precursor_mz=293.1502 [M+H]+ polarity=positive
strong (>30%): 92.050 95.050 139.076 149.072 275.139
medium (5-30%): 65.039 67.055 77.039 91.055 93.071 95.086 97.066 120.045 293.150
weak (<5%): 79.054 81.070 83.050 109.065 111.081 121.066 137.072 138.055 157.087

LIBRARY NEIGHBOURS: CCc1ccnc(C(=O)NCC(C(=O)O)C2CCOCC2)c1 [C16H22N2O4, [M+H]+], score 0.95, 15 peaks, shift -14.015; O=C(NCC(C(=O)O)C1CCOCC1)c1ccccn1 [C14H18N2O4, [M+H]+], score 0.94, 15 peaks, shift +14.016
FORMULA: C15H20N2O4
NAME: 3-[(6-methylpyridin-2-yl)formamido]-2-(oxan-4-yl)propanoic acid
SMILES: Cc1cccc(C(=O)NCC(C(=O)O)C2CCOCC2)n1
INSTRUMENT: Bruker timsTOF Pro 2
COLLISION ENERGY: 20/40/60 eV combined
CCS: 171.9
